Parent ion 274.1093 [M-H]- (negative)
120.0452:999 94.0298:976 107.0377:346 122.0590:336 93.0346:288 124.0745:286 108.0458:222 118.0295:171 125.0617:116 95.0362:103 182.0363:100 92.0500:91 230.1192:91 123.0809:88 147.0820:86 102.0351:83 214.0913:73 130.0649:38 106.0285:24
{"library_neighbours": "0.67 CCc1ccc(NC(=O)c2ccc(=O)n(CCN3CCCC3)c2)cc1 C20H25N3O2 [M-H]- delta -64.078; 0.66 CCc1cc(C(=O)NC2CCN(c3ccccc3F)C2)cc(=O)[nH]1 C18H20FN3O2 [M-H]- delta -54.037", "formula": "C15H17NO4", "groups": "carboxylic acid; amide; furan", "smiles": "O=C(O)C1c2ccoc2CCN1C(=O)C1CC2CC2C1", "name": "5-[(1R,3r,5S)-bicyclo[3.1.0]hexane-3-carbonyl]-4H,5H,6H,7H-furo[3,2-c]pyridine-4-carboxylic acid", "instrument": "Bruker timsTOF Pro 2", "collision_energy": "60 eV", "ccs": "166.5"}
